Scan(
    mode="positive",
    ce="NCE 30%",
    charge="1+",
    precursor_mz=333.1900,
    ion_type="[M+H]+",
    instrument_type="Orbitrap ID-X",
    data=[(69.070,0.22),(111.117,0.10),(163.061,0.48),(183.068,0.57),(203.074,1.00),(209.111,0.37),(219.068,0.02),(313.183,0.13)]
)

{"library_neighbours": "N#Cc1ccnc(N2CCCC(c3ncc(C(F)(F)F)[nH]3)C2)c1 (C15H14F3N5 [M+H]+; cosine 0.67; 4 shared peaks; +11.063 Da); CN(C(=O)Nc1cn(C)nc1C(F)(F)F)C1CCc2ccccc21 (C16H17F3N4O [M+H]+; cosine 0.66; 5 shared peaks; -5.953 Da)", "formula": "C15H23F3N4O", "fragments": "313.183 C15H23F2N4O+; 203.074 C7H9F2N4O+; 183.068 C7H8FN4O+; 111.117 C8H15+; 69.070 C5H9+", "smiles": "CC(C1CCCCC1)N(C)C(=O)Nc1cn(C)nc1C(F)(F)F"}
